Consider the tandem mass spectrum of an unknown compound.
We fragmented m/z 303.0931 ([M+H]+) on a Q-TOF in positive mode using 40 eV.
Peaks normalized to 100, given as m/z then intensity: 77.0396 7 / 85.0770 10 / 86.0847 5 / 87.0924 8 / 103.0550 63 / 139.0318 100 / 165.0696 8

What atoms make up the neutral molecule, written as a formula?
C13H19ClN2O2S
Give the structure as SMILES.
CC(c1cccc(Cl)c1)N1CCN(S(C)(=O)=O)CC1
